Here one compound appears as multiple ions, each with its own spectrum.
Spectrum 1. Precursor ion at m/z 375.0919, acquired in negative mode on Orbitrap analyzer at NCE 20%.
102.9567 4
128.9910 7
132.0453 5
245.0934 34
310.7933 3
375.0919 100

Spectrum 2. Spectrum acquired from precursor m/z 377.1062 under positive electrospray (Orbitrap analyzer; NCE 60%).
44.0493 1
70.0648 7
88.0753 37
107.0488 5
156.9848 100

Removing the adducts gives 376.0992 from 375.0919 as [M-H]-; 376.0989 from 377.1062 as [M+H]+.
Suggest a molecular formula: C19H18ClFN2O3
Main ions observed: from the [M+H]+ precursor, 156.9848 C7H3ClFO+; 88.0753 C4H10NO+; 70.0648 C4H8N+
Connectivity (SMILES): O=C(Nc1ccc(CC(=O)N2CCOCC2)cc1)c1ccc(F)cc1Cl
